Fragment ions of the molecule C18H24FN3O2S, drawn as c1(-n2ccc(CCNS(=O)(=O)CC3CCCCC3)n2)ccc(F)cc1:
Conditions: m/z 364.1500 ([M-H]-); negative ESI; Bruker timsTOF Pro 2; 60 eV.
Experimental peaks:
strong (>30%): 81.0461 [C4H5N2-] 126.0337 161.0499
medium (5-30%): 63.9626 [O2S-] 64.9700 [HO2S-] 78.9726 [HNO2S-] 95.0315 [C6H4F-] 110.0407 134.0406 146.0416 [C9H5FN-] 154.0564 155.0604 [C10H7N2-] 159.0330 159.0389 173.0516 [C10H6FN2-] 175.0588 175.0691 [C10H8FN2-] 176.0950 211.0464
CCS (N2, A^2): 196.7
